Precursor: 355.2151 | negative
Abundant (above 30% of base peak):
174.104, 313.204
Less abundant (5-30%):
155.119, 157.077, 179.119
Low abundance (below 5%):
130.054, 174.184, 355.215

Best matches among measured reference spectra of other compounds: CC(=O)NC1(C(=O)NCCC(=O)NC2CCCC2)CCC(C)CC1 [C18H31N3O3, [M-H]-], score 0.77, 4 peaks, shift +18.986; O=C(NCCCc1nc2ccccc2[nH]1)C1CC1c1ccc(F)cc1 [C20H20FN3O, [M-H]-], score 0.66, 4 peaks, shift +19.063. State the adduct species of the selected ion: [M-H]-. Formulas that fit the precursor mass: C14H34Cl2N6 (+0.5 ppm), C20H28N4O2 (+3.2 ppm), C16H33FO7 (+3.8 ppm), C17H32ClF3N2 (+5.0 ppm); 33 CHNOPSFCl formulas within 10 ppm. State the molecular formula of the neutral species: C20H28N4O2. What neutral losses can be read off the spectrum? C2H2O (ketene) to 313.204. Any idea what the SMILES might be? CC(=O)NC1(C(=O)NCCCc2nc3ccccc3[nH]2)CCC(C)CC1. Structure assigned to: N-[3-(1H-1,3-benzodiazol-2-yl)propyl]-1-acetamido-4-methylcyclohexane-1-carboxamide. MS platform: Bruker timsTOF Pro 2. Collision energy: 40 eV. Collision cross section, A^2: 185.0.
